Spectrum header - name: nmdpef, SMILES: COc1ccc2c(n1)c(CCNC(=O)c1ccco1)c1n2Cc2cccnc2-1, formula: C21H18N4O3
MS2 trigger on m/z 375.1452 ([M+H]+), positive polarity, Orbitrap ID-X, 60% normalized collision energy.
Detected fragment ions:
264.114;27 / 250.098;4 / 249.090;100 / 248.083;17 / 232.088;6 / 231.080;7 / 221.095;5 / 205.077;4
